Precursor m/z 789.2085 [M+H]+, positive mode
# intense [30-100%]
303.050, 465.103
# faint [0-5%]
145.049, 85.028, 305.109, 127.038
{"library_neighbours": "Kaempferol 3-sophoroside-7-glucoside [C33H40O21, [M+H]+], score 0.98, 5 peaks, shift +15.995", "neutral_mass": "788.2011", "formula": "C33H40O22", "class": "Flavonoids", "np_class": "Shikimates and Phenylpropanoids > Flavonoids", "smiles": "OCC1OC(Oc2c(-c3ccc(O)c(O)c3)oc3cc(OC4OC(COC5OC(CO)C(O)C(O)C5O)C(O)C(O)C4O)cc(O)c3c2=O)C(O)C(O)C1O", "name": "Quercetin 3-O-beta-D-glucose-7-O-beta-D-gentiobioside", "reported_from": "Gleditsia triacanthos", "instrument": "Orbitrap ID-X", "collision_energy": "20% (normalized)"}
